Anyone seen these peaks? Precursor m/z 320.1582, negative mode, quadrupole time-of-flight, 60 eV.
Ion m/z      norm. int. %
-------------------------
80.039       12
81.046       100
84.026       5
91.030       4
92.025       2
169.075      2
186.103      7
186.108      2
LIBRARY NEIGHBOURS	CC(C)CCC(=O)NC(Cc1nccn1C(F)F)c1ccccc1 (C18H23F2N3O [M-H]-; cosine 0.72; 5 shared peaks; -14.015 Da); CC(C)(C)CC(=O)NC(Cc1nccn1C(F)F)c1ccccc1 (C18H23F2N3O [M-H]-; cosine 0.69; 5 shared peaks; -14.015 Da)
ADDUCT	[M-H]-
FORMULA	C17H21F2N3O
RDBE	8
GROUPS	amide; benzene ring; imidazole
SMILES	CCCCC(=O)NC(Cc1nccn1C(F)F)c1ccccc1
